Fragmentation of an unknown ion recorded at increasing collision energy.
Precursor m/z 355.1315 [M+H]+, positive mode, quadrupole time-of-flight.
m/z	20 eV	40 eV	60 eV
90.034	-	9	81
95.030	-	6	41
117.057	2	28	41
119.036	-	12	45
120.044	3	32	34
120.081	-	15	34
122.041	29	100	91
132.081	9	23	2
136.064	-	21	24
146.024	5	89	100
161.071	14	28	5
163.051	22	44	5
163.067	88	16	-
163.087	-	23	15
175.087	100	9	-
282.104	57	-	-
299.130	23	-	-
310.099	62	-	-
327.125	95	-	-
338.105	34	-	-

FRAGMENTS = 338.105 C17H13FN5O2+; 163.087 C9H11N2O+; 163.051 C8H7N2O2+; 161.071 C9H9N2O+; 146.024 C8H4NO2+; 120.081 C8H10N+; 120.044 C7H6NO+; 95.030 C6H4F+
FORMULA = C17H15FN6O2
NAME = 4-{2-[5-(4-fluorophenyl)-2H-1,2,3,4-tetrazol-2-yl]propanamido}benzamide
SMILES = CC(C(=O)Nc1ccc(C(N)=O)cc1)n1nnc(-c2ccc(F)cc2)n1
